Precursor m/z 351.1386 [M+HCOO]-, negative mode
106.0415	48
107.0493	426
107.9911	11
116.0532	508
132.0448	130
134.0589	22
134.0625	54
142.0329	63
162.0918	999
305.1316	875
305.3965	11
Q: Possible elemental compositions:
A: C16H22N2O2S (+0.6 ppm), C11H17F3N6O (-3.9 ppm), C17H23O3P (+6.3 ppm); 34 CHNOPSFCl formulas within 10 ppm
Q: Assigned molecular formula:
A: C16H22N2O2S
Q: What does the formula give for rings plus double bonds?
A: 7
Q: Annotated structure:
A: Cc1cccc2c1OCCC2NC(=O)NCC1CCCS1
Q: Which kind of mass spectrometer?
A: Bruker timsTOF Pro 2
Q: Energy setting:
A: 20/40/60 eV combined
Q: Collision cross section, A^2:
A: 200.2
